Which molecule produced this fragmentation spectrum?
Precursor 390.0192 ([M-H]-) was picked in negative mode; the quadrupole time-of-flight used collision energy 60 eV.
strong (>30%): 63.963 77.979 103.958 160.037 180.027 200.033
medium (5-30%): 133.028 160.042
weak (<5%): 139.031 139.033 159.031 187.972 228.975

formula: C16H13ClF3NO3S
smiles: O=C(CS(=O)(=O)Cc1ccc(Cl)cc1)Nc1cccc(C(F)(F)F)c1
name: 2-[(4-chlorophenyl)methanesulfonyl]-N-[3-(trifluoromethyl)phenyl]acetamide
